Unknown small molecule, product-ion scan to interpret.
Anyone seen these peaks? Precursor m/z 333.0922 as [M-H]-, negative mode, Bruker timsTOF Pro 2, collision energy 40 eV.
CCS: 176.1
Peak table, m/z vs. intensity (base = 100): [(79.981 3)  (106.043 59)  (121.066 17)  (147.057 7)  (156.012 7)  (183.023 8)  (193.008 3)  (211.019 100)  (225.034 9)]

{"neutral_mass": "334.0987", "formula": "C16H18N2O4S", "smiles": "COc1cccc(CC(=O)NCc2cccc(S(N)(=O)=O)c2)c1"}
